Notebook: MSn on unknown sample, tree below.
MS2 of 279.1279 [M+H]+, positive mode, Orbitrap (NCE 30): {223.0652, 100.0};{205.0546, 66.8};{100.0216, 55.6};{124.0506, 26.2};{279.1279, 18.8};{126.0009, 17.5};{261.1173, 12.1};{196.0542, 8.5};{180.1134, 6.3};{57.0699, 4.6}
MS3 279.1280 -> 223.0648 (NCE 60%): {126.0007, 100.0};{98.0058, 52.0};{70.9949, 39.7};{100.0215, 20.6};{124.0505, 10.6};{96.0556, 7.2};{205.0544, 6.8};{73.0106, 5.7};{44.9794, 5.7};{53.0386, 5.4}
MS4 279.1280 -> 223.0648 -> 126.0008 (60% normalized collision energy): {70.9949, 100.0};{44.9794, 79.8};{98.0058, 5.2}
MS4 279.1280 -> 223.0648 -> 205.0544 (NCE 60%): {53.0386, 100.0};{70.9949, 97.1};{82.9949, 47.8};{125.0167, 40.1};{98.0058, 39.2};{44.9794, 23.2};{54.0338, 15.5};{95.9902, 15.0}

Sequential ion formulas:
C13H19N4OS+ -(C4H8)-> C9H11N4OS+ -(C4H7N3)-> C5H4NOS+
C13H19N4OS+ -(C4H8)-> C9H11N4OS+ -(H2O)-> C9H9N4S+
formula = C13H18N4OS
smiles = CCC(C)n1nc(NC(=O)c2scnc2C)cc1C
